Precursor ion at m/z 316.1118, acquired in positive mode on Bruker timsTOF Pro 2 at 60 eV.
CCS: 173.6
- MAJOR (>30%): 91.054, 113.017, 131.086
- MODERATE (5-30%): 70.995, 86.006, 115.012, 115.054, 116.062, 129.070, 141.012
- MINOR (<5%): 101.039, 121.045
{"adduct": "[M+H]+", "formula": "C16H17N3O2S", "smiles": "NC(=O)Cc1csc(NC(=O)C2CCCc3ccccc32)n1"}
